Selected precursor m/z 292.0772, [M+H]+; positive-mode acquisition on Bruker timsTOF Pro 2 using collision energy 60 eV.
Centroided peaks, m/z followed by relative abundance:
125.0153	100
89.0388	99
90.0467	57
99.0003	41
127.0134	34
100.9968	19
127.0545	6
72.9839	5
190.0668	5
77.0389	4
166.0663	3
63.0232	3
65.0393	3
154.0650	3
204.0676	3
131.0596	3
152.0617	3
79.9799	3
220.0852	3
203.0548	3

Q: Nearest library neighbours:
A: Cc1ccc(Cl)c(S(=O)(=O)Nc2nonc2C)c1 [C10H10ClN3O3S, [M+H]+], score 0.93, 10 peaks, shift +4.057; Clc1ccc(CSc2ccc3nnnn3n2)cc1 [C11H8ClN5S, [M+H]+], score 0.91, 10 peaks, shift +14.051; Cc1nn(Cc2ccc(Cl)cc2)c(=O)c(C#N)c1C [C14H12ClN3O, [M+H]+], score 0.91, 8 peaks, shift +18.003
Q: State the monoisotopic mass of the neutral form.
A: 291.0696
Q: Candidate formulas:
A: C12H18ClNO3S (+1.1 ppm), C8H11F2N7OS (-5.0 ppm), C8H18ClNO8 (-7.5 ppm), C12H15ClFNO4 (+8.8 ppm); 47 CHNOPSFCl formulas within 10 ppm
Q: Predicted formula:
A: C12H18ClNO3S
Q: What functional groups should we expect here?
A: alcohol; sulfonamide; benzene ring; aryl chloride
Q: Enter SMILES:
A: CCC(CCO)NS(=O)(=O)c1cccc(Cl)c1C
